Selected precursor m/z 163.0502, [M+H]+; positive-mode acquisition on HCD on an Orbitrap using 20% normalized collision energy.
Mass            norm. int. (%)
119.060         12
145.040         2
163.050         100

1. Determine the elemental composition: C8H6N2O2
2. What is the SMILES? c1ccc2c(C(=O)O)c[nH]c2n1
